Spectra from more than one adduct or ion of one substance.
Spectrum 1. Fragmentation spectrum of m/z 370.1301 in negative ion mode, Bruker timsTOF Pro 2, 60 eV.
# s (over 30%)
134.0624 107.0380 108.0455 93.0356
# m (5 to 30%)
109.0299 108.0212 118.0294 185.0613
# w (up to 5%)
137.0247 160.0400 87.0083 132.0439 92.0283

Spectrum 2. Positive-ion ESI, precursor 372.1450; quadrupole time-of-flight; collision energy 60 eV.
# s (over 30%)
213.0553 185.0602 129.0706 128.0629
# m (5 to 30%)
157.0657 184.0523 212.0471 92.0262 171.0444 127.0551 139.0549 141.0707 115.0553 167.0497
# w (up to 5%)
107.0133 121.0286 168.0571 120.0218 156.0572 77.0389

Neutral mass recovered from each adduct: 371.1374 from 370.1301 as [M-H]-, 371.1377 from 372.1450 as [M+H]+.
FORMULA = C20H21NO6
FRAGMENTS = from the [M+H]+ precursor, 213.0553 C13H9O3+, 185.0602 C12H9O2+, 184.0523 C12H8O2+, 157.0657 C11H9O+, 92.0262 C6H4O+
SMILES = OC(=O)C1CN(C(=O)c2ccccc2Oc2ccccc2OCC)CCO1
